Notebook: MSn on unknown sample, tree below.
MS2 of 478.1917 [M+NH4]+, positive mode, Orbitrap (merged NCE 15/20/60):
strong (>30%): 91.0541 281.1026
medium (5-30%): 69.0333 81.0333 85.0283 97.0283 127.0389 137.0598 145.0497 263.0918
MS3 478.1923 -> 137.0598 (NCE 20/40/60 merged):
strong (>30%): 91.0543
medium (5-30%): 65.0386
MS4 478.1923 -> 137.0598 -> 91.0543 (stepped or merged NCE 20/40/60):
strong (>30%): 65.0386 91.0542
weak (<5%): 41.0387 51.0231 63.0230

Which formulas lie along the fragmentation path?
C20H32NO12+ -(C12H23NO10)-> C8H9O2+ -(CH2O2)-> C7H7+
formula	C20H28O12
class	Organooxygen compounds / Carbohydrates and carbohydrate conjugates
smiles	O=C(Cc1ccccc1)OCC1OC(OC2OC(CO)C(O)C(O)C2O)C(O)C(O)C1O
